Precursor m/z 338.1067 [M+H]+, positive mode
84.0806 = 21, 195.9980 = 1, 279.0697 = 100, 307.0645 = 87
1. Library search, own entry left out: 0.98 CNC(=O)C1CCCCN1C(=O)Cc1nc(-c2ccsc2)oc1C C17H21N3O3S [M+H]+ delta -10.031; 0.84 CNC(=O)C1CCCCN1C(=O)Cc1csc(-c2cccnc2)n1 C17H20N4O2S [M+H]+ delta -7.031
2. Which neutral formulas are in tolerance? C7H19ClF2N7O2P (-0.1 ppm), C16H17ClFN3O2 (+0.3 ppm), C8H19Cl2F2N7O (-0.6 ppm); 34 CHNOPSFCl formulas within 5 ppm
3. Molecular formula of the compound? C16H17ClFN3O2
4. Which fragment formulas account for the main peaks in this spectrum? 307.0645 C15H13ClFN2O2+; 279.0697 C14H13ClFN2O+; 84.0806 C5H10N+
5. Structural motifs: amide; benzene ring; indole; piperidine; aryl fluoride; aryl chloride
6. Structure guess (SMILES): CNC(=O)C1CCCCN1C(=O)c1[nH]c2ccc(F)cc2c1Cl
7. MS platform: Orbitrap ID-X
8. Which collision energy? NCE 15
